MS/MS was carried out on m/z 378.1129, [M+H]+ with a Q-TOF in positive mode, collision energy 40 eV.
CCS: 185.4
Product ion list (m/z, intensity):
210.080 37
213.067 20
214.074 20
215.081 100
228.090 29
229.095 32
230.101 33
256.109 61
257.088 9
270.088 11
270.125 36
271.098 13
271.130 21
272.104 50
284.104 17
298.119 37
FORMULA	C17H19N3O5S
SMILES	Cc1cc(-c2cc(C(=O)NCCS(C)(=O)=O)c3c(C)noc3n2)c(C)o1
